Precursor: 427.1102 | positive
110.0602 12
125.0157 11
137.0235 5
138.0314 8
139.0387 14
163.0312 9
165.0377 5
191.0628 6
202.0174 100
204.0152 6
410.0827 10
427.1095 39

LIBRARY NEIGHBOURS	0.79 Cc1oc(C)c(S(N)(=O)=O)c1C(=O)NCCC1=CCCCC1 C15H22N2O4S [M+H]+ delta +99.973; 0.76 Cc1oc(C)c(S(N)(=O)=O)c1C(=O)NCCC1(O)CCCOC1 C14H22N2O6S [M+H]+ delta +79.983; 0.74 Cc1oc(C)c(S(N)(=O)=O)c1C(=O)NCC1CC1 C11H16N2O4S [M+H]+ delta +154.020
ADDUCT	[M+H]+
FORMULA	C19H23ClN2O5S
SMILES	Cc1oc(C)c(S(N)(=O)=O)c1C(=O)NCC1(c2cccc(Cl)c2)CCOCC1
INSTRUMENT	Bruker timsTOF Pro 2
COLLISION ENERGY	20/40/60 eV combined
CCS	194.9
